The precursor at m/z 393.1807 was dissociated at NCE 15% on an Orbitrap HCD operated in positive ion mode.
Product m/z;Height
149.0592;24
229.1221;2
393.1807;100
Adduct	[M+H]+
Formula	C23H24N2O4
Fragments	149.0592 C9H9O2+
Groups	amide; benzene ring
Smiles	NC(=O)c1cccc(C(=O)N2Cc3cc4c(cc3C3(CCCC3)C2)OCCO4)c1
Name	3-({3,6,7,8-tetrahydro-2H-spiro[[1,4]dioxino[2,3-g]isoquinoline-9,1'-cyclopentan]-7-yl}carbonyl)benzamide
